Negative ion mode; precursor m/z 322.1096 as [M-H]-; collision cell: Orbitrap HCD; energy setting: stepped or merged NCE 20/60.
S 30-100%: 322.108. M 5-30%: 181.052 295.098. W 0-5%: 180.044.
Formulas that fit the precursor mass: C20H13N5 (-0.7 ppm), C7H20F3N7S2 (-1.5 ppm), C11H19ClFN5O3 (+2.6 ppm), C10H19FN5O4P (+3.1 ppm); 24 CHNOPSFCl formulas within 5 ppm. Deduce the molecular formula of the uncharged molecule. C20H13N5. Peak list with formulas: 295.098 C19H11N4-. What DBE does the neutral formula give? 17. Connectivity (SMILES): c1(-c2ccc(C)cc2)c(C#N)c(N)n2c(nc3ccccc32)c1C#N. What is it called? iFSP1.
